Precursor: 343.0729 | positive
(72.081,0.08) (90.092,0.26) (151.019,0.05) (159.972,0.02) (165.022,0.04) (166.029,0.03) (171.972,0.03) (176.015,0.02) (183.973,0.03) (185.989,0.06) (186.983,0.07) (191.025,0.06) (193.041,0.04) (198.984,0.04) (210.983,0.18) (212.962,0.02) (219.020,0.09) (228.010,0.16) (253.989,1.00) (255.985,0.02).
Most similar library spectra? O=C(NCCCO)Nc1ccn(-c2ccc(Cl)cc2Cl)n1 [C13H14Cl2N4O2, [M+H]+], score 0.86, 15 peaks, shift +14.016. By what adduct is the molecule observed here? [M+H]+. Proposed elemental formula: C14H16Cl2N4O2. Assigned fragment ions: 253.989 C10H6Cl2N3O+; 210.983 C9H5Cl2N2+; 90.092 C4H12NO+. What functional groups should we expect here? alcohol; urea; benzene ring; pyrazole; aryl chloride. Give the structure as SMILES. CC(CO)N(C)C(=O)Nc1ccn(-c2ccc(Cl)cc2Cl)n1. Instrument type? Bruker timsTOF Pro 2. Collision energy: 40 eV. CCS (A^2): 179.9.
